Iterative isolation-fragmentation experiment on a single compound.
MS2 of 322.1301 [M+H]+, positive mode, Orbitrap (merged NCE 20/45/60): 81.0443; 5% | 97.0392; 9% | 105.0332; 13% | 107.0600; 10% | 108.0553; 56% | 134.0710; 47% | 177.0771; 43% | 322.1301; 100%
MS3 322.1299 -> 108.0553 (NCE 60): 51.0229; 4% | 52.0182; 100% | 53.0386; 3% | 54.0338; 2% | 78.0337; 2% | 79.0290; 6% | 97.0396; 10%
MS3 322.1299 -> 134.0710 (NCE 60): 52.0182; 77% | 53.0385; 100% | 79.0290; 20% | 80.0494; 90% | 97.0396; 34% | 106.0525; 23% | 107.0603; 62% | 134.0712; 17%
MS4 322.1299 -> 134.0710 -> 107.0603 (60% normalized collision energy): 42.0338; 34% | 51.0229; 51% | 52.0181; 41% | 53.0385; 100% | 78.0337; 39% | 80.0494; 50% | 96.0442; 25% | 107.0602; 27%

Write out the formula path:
C17H16N5O2+ -(C12H10N2O2)-> C5H6N3+
C17H16N5O2+ -(C10H8N2O2)-> C7H8N3+ -(CHN)-> C6H7N2+
Question: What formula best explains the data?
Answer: C17H15N5O2
Question: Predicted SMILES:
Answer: O=C(NC1CN(c2cnccn2)C1)c1cc(-c2ccccc2)on1
